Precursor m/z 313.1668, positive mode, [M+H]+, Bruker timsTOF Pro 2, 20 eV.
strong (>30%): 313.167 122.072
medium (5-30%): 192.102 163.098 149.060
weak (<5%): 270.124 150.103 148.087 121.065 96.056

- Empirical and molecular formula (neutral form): C17H20N4O2
- SMILES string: COC(=O)c1ccc(CN2CCN(c3ncccn3)CC2)cc1
